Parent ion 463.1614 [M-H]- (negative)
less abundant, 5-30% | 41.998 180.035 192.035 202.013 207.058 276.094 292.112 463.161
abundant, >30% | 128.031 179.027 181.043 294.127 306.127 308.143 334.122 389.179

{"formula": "C22H26F2N4O3S", "fragments": "334.122 C16H20N3O3S-, 306.127 C15H20N3O2S-, 294.127 C14H20N3O2S-, 128.031 C6H4F2N-, 41.998 CNO-", "diagnostic_ions": "41.998 = cyanate", "smiles": "O=C(CSc1nc(=O)n(CCN2CCOCC2)c2c1CCCC2)Nc1ccc(F)c(F)c1", "instrument": "Orbitrap ID-X", "collision_energy": "NCE 20/45/60 merged"}
